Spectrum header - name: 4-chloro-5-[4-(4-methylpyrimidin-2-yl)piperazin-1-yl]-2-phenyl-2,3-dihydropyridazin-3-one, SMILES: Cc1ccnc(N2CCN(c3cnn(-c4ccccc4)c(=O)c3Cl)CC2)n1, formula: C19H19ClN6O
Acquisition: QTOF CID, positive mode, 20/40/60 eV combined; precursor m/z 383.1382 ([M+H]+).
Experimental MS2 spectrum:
>30%: 383.1398 [C19H20ClN6O+], 162.1032 [C9H12N3+]
5-30%: 136.0875 [C7H10N3+], 93.0456 [C5H5N2+]
<5%: 248.0594 [C12H11ClN3O+], 147.0795, 347.1624 [C19H19N6O+], 220.0404
